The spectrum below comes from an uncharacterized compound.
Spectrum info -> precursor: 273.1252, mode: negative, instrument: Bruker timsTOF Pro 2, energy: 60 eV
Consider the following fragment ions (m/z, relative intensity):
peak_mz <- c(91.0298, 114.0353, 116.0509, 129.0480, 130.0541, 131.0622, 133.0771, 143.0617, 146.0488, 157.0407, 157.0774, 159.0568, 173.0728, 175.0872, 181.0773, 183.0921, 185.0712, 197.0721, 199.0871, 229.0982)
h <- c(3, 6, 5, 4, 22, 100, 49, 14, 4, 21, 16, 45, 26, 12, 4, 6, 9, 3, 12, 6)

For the [M-H]- case the neutral comes to 273.1252 + 1.0073 = 274.1325 Da.
Taking C15H18N2O3 from the 19 candidates at 10 ppm (+2.7 ppm error, RDBE 8).
Top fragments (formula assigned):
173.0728 C10H9N2O-, loss of C5H8O2
159.0568 C9H7N2O-, loss of C6H10O2
157.0774 C10H9N2-, loss of C5H8O3
157.0407 C9H5N2O-, loss of C6H12O2
133.0771 C8H9N2-, loss of C7H8O3
131.0622 C8H7N2-, loss of C7H10O3
130.0541 C8H6N2-, loss of C7H11O3
Structure: C1Cc2c(NC(=O)C3CCOC3)cccc2N1C(C)=O (C15H18N2O3).
